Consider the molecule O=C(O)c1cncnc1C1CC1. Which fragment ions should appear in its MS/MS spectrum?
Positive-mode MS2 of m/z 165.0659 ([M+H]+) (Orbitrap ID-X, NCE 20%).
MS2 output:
# Large [above 30% of base peak]
165.0659
# Medium [5-30%]
147.0553
# Small [below 5%]
123.0552, 119.0603, 94.0650
